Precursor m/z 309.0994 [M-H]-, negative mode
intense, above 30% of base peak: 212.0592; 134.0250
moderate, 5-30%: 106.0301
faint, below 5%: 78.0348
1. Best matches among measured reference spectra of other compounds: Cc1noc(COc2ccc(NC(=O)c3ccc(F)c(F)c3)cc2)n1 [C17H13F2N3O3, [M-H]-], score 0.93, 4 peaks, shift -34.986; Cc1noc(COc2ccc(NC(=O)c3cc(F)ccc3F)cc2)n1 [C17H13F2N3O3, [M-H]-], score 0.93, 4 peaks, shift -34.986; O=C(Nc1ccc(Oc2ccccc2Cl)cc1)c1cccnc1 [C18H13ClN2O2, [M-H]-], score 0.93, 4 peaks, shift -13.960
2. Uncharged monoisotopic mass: 310.1066
3. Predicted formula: C16H14N4O3
4. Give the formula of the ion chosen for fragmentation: C16H13N4O3-
5. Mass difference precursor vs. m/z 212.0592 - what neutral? C4H5N2O
6. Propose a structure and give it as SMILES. Cc1nnc(COc2ccc(NC(=O)c3ccncc3)cc2)o1
7. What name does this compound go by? N-{4-[(5-methyl-1,3,4-oxadiazol-2-yl)methoxy]phenyl}pyridine-4-carboxamide
8. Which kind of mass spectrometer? Bruker timsTOF Pro 2
9. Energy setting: 20/40/60 eV combined
10. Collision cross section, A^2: 187.3
